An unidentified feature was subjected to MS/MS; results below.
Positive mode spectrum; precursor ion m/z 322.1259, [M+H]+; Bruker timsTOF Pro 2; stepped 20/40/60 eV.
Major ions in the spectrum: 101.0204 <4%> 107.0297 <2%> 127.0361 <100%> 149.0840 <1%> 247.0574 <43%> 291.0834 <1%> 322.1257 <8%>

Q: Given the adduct [M+H]+, what is the neutral mass? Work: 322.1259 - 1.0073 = 321.1186 Da.
Of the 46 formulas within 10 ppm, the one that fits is C17H17F2NO3 (+3.0 ppm, RDBE 9).
Annotated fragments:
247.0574 C14H9F2O2+, loss of C3H9NO
127.0361 C7H5F2+, loss of C10H13NO3
Matched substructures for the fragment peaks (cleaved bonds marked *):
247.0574 *C(=O)c1ccc(OCc2ccc(F)c(F)c2)cc1
127.0361 *Cc1ccc(F)c(F)c1
Pretty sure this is 4-[(3,4-difluorophenyl)methoxy]-N-(2-hydroxyethyl)-N-methylbenzamide, C17H17F2NO3, SMILES CN(CCO)C(=O)c1ccc(OCc2ccc(F)c(F)c2)cc1.
